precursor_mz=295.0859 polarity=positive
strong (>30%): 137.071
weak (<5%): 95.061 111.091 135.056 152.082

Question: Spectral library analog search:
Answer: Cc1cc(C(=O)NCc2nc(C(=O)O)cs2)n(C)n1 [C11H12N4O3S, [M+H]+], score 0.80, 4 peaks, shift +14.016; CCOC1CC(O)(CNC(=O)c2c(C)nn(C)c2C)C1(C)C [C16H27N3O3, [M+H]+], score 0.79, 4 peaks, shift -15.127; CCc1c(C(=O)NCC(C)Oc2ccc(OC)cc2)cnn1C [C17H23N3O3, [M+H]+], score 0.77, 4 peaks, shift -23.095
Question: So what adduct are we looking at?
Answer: [M+H]+
Question: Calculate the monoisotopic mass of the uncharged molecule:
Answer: 294.0787
Question: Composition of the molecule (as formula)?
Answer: C12H14N4O3S
Question: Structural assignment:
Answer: Cc1nn(C)c(C)c1C(=O)NCc1nc(C(=O)O)cs1
Question: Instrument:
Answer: Bruker timsTOF Pro 2
Question: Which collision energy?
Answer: stepped 20/40/60 eV
Question: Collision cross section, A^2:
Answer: 166.4
